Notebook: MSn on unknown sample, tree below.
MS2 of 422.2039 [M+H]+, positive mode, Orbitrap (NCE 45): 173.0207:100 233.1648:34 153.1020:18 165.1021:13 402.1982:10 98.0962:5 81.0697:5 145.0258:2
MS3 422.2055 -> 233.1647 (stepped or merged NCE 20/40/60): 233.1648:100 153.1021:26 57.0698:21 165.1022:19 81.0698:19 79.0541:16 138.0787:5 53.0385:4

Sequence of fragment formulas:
C22H27F3N3O2+ -(C8H6F3NO)-> C14H21N2O+
Formula	C22H26F3N3O2
Smiles	c1(C(F)(F)F)ccccc1C(=O)N1CCC(Cn2nc(C(C)(C)C)ccc2=O)CC1
